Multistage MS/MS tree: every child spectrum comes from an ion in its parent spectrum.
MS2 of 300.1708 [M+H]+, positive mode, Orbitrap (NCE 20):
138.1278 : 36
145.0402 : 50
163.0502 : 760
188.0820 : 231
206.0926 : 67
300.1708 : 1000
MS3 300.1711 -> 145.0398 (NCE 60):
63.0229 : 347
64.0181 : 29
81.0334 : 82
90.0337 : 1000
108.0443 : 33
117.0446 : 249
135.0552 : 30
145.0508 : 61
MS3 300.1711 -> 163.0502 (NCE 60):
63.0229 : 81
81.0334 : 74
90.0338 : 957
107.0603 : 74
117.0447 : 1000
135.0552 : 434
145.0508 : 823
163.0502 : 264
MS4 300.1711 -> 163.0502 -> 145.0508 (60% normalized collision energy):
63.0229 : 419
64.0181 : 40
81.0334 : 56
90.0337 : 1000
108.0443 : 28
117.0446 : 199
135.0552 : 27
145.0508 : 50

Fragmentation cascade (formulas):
C17H22N3O2+ -(C9H17NO)-> C8H5N2O+
{"formula": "C17H21N3O2", "smiles": "O=C(c1cccc2[nH]cnc12)N1CCOCC2(CCCC2)C1"}
